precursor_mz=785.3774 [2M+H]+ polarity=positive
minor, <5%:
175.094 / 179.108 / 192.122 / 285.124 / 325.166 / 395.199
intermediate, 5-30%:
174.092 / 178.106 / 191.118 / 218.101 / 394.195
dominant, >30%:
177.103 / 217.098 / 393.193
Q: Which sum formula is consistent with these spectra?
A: C22H24N4O3
Q: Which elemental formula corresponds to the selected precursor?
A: C44H49N8O6+
Q: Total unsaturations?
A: 13
Q: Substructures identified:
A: amide; methoxy; urea; benzene ring; indole
Q: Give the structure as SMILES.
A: COc1ccc2[nH]cc(CCNC(=O)Nc3ccc(NC(=O)C4CC4)cc3)c2c1
Q: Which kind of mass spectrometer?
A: Bruker timsTOF Pro 2
Q: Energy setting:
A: 40 eV
Q: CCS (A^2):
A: 275.1
